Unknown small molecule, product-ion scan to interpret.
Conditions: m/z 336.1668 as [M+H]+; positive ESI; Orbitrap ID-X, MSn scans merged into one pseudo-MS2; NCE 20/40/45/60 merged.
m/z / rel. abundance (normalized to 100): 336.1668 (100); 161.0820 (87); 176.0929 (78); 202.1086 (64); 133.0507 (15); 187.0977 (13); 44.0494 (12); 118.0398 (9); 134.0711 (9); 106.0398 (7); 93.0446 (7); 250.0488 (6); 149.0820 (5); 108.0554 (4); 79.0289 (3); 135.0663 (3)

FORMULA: C16H17N9
SMILES: Cn1cnc2c(N3CCN(c4ncnc5cc[nH]c45)CC3)ncnc21
